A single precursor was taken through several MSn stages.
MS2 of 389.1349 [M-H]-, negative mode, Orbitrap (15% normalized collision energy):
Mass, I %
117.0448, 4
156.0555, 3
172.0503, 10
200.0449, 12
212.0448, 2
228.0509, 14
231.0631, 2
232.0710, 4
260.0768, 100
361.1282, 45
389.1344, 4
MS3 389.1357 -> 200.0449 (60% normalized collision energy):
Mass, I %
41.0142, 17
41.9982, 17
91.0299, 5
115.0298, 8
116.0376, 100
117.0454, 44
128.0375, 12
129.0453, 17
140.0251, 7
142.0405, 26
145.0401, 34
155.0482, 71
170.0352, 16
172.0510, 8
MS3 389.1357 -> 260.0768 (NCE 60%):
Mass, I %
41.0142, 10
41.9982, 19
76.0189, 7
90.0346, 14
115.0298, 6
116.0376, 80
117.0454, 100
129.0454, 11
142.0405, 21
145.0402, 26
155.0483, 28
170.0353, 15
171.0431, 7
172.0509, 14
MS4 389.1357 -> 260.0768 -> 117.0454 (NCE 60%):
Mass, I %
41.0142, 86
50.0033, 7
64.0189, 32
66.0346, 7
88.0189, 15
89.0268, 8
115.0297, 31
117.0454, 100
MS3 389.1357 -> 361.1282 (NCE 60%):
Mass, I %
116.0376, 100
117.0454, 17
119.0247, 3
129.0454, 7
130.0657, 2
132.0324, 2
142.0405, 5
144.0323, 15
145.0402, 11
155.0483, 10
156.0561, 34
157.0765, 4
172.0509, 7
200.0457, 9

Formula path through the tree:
C20H17N6O3- -(N2)-> C20H17N4O3-
What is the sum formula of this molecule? C20H18N6O3. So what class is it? Benzenoids > Benzene and substituted derivatives. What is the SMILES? COC(=O)C(Cc1c[nH]c2ccccc12)NC(=O)c1ccc(-n2cnnn2)cc1.
